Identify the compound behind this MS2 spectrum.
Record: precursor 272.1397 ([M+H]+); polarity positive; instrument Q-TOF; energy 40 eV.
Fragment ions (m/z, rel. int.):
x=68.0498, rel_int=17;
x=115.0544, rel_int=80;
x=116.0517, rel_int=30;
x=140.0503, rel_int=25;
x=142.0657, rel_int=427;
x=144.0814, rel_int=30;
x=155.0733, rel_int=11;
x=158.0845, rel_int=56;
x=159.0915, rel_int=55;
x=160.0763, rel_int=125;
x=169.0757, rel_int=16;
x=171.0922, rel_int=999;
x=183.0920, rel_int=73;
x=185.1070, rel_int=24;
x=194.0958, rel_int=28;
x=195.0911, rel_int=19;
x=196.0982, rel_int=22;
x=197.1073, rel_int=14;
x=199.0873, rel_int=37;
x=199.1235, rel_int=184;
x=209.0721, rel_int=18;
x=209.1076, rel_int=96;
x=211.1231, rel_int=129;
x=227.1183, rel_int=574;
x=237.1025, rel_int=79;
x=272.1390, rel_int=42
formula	C15H17N3O2
smiles	O=C(N)C1(O)CCN(c2nc3ccccc3cc2C)C1
name	3-hydroxy-1-(3-methylquinolin-2-yl)pyrrolidine-3-carboxamide
